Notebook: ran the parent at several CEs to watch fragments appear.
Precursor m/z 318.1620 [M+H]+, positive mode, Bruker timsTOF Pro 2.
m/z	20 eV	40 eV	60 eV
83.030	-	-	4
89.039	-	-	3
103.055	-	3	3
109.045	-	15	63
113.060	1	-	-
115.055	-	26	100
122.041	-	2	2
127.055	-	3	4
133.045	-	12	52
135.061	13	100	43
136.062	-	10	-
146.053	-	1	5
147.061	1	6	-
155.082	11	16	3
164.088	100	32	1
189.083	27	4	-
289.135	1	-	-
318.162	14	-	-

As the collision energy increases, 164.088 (C10H11FN+) gives way to 115.055 (C9H7+) as the dominant ion.
Fragments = 164.088 C10H11FN+, 155.082 C7H11N2O2+, 135.061 C9H8F+, 133.045 C9H6F+, 115.055 C9H7+, 109.045 C7H6F+
Formula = C17H20FN3O2
Smiles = Fc1ccccc1C1(NCc2nnc(C3CCCOC3)o2)CC1
